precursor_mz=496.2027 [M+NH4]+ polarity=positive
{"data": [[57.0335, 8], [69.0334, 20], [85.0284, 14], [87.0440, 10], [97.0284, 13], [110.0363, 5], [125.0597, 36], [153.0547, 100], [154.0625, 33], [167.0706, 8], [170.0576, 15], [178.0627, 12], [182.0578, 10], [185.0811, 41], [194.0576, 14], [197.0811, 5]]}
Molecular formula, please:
C20H30O13
Write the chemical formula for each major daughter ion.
185.0811 C9H13O4+; 153.0547 C8H9O3+; 125.0597 C7H9O2+
Class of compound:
Organooxygen compounds / Carbohydrates and carbohydrate conjugates
SMILES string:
COc1cc(OC2OC(COC3OCC(O)C(O)C3O)C(O)C(O)C2O)cc(OC)c1OC
Instrument:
Orbitrap ID-X
Energy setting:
NCE 60
